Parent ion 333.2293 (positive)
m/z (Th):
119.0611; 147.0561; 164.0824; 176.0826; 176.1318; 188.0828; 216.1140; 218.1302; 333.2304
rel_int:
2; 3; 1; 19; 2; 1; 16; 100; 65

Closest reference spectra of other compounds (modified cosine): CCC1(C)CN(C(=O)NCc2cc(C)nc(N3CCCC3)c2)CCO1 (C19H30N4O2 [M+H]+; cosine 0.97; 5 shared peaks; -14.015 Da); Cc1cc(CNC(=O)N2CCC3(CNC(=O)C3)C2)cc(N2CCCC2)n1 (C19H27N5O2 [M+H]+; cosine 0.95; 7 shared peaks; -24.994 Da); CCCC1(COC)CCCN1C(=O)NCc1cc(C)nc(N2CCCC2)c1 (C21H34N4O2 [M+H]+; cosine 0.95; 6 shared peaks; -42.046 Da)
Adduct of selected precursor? [M+H]+
Candidate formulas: C15H29FN4O3 (-1.0 ppm), C18H28N4O2 (+2.4 ppm), C16H33N2O3P (-2.6 ppm), C18H36OS2 (+3.8 ppm); 15 CHNOPSFCl formulas within 10 ppm
So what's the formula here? C18H28N4O2
What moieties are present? urea; pyridine; morpholine; pyrrolidine
SMILES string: Cc1cc(CNC(=O)N2CC(C)OCC2C)cc(N2CCCC2)n1
Which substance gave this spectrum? 2,5-dimethyl-N-{[2-methyl-6-(pyrrolidin-1-yl)pyridin-4-yl]methyl}morpholine-4-carboxamide
Which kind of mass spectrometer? Bruker timsTOF Pro 2
CE: 20/40/60 eV combined
CCS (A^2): 190.4
